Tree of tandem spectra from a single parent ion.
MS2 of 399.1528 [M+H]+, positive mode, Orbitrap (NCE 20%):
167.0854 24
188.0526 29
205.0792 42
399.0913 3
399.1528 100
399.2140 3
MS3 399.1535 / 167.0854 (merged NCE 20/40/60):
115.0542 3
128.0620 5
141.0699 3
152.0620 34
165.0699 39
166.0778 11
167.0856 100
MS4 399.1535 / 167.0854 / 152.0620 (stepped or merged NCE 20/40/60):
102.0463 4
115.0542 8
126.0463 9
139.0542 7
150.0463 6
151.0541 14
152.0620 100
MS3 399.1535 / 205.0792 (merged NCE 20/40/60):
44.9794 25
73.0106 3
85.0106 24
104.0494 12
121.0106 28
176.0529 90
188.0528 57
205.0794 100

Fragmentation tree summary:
C25H23N2OS+, minus C12H12N2OS gives C13H11+, minus CH3 gives C12H8+
C25H23N2OS+, minus C14H10O gives C11H13N2S+
FORMULA	C25H22N2OS
SMILES	O=C(NCCc1csc(-c2ccccc2)n1)C(c1ccccc1)c1ccccc1
